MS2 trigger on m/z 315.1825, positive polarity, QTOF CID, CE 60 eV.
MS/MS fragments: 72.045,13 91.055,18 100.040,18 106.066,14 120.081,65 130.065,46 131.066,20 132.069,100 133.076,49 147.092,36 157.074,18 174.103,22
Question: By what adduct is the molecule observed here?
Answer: [M+H]+
Question: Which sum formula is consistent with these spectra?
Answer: C17H22N4O2
Question: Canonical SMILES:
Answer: CCCNC(=O)CCC(=O)Nc1ccnn1-c1ccccc1C
